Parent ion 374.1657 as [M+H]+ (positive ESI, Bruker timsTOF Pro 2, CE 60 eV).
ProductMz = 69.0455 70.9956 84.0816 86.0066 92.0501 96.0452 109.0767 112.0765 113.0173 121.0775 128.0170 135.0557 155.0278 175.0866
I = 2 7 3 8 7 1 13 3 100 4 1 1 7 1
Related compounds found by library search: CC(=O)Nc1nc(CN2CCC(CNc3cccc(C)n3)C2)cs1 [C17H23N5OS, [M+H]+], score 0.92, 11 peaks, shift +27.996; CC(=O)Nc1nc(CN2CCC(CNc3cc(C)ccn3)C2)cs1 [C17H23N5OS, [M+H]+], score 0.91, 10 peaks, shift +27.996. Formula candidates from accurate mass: C18H23N5O2S (+3.2 ppm), C13H29FN3O4PS (-4.3 ppm), C21H25FNO2P (-6.1 ppm), C13H23F4N5OS (+6.6 ppm); 75 CHNOPSFCl formulas within 10 ppm. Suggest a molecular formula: C18H23N5O2S. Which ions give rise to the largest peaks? 113.0173 C4H5N2S+, 109.0767 C6H9N2+, 86.0066 C3H4NS+. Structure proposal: CC(=O)Nc1nc(CN2CCCC(C(=O)Nc3cccc(C)n3)C2)cs1.
